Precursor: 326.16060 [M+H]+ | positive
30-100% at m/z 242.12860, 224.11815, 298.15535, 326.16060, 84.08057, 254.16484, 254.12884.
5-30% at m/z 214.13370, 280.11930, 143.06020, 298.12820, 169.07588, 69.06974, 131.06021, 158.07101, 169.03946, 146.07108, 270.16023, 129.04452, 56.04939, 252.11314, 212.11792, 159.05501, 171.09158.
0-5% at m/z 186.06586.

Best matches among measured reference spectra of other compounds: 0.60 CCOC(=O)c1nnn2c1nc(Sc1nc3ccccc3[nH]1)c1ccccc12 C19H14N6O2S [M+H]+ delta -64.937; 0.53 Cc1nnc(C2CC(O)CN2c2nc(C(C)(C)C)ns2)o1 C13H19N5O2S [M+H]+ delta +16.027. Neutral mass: 325.1539. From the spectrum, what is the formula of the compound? C17H19N5O2. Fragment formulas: 298.12820 C15H16N5O2+, 280.11930 C15H14N5O+, 84.08057 C5H10N+, 69.06974 C5H9+, 56.04939 C3H6N+. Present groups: ester; benzene ring; piperidine; pyrimidine. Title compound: ethyl 5-piperidino[1,2,3]triazolo[1,5-a]quinazoline-3-carboxylate. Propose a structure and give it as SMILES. C1CCCCN1c1nc2c(C(=O)OCC)nnn2c2ccccc12. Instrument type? Orbitrap ID-X. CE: merged NCE 15/20/60.
